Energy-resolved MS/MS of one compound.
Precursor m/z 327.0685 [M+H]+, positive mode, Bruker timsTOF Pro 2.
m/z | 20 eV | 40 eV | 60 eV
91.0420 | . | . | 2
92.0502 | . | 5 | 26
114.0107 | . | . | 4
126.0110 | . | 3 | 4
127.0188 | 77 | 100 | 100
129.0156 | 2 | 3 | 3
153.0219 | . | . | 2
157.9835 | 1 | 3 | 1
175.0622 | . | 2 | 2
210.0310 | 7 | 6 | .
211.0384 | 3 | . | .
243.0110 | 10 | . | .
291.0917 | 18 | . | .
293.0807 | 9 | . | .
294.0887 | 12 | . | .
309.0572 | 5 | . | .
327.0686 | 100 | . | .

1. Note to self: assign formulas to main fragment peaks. 291.0917 C13H15N4O2S+; 92.0502 C6H6N+
2. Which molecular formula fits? C13H15ClN4O2S
3. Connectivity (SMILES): O=c1[nH]nc(SCc2ccncc2Cl)n1CC1CCCO1
